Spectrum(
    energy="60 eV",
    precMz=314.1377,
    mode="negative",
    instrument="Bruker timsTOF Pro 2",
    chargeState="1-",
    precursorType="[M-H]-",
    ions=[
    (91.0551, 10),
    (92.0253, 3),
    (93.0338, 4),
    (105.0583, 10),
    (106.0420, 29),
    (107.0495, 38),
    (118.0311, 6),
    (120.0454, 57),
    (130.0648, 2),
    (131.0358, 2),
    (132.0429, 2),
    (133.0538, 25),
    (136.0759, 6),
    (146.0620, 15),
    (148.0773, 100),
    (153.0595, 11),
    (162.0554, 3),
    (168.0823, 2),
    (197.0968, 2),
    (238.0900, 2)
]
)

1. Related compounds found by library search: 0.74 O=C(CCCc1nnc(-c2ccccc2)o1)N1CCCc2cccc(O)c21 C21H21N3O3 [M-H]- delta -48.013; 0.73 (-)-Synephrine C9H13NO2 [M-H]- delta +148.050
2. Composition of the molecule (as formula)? C16H20F3NO2
3. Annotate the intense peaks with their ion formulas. 148.0773 C9H10NO-, 136.0759 C8H10NO-, 133.0538 C8H7NO-, 120.0454 C7H6NO-, 107.0495 C7H7O-, 106.0420 C7H6O-, 105.0583 C7H7N-, 91.0551 C7H7-
4. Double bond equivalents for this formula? 6
5. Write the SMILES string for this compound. CN(Cc1cccc(O)c1)C(=O)C1CCCCC1C(F)(F)F
